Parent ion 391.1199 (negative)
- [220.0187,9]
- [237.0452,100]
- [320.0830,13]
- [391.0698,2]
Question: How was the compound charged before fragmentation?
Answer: [M-H]-
Question: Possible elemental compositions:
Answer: C13H29O9PS (+0.5 ppm), C17H21F4N2O2P (-1.3 ppm), C16H20N6O4S (+1.3 ppm), C15H31Cl2FN2S2 (-4.6 ppm); 78 CHNOPSFCl formulas within 5 ppm
Question: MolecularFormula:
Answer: C16H20N6O4S
Question: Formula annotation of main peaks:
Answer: 320.0830 C13H14N5O3S-, 237.0452 C9H9N4O2S-, 220.0187 C9H6N3O2S-
Question: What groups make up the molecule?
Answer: amide, imide, urea, thioether, furan
Question: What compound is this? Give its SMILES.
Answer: CC(Sc1nnc(-c2ccco2)n1CCC(N)=O)C(=O)NC(=O)NC1CC1
Question: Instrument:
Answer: Orbitrap ID-X
Question: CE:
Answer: NCE 15%
